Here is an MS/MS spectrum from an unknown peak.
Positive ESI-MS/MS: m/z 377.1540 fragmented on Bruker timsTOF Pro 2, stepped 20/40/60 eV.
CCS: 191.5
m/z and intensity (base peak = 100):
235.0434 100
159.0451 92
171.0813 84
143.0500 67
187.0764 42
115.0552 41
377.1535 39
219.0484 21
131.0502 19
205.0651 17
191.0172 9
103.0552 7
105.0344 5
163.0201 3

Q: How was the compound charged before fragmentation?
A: [M+H]+
Q: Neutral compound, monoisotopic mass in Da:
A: 376.1457
Q: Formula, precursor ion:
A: C19H25N2O4S+
Q: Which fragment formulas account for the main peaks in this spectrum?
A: 235.0434 C12H11O3S+; 219.0484 C12H11O2S+; 191.0172 C10H7O2S+; 171.0813 C12H11O+; 163.0201 C9H7OS+; 143.0500 C10H7O+; 115.0552 C9H7+
Q: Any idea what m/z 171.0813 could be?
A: C12H11O+
Q: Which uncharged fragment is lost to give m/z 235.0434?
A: C7H14N2O
Q: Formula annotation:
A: C19H24N2O4S
Q: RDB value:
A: 9
Q: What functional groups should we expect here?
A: lactam, sulfonamide, benzene ring
Q: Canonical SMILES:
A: c1ccc2c(OCC)ccc(S(=O)(=O)NC3CCN(C(C)C)C3=O)c2c1
